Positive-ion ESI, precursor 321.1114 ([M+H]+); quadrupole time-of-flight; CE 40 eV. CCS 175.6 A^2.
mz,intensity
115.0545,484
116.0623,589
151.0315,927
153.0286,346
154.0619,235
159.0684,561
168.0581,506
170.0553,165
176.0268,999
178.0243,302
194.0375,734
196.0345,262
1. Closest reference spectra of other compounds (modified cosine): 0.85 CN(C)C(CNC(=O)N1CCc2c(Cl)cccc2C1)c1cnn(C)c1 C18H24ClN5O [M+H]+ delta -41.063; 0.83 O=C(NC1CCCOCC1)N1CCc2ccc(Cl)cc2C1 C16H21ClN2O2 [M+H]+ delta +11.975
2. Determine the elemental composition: C15H17ClN4O2
3. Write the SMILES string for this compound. Cc1noc(CCNC(=O)N2CCc3c(Cl)cccc3C2)n1
